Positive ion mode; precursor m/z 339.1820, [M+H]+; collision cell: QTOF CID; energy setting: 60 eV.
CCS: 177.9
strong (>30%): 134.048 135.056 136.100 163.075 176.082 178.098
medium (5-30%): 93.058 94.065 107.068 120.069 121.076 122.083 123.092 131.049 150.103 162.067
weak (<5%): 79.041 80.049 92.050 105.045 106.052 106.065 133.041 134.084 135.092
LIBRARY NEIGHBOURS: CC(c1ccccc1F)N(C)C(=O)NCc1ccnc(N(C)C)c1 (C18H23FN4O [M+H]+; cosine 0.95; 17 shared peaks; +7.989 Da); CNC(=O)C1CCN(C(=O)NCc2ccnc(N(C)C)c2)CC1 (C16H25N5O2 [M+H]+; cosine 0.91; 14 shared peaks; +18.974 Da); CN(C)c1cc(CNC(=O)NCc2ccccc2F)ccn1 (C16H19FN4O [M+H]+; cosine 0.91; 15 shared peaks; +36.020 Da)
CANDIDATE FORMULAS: C19H22N4O2 (+1.3 ppm), C14H25F3N4S (-1.4 ppm), C15H27FO7 (+1.9 ppm), C17H21F3N4 (+8.6 ppm); 39 CHNOPSFCl formulas within 10 ppm
FORMULA: C19H22N4O2
FRAGMENTS: 178.098 C9H12N3O+; 176.082 C9H10N3O+; 162.067 C8H8N3O+; 150.103 C8H12N3+; 136.100 C8H12N2+; 135.056 C7H7N2O+; 134.048 C7H6N2O+; 121.076 C7H9N2+
SMILES: c1cc(CNC(=O)N(C)Cc2cc3ccccc3o2)cc(N(C)C)n1
NAME: 3-[(1-benzofuran-2-yl)methyl]-1-{[2-(dimethylamino)pyridin-4-yl]methyl}-3-methylurea
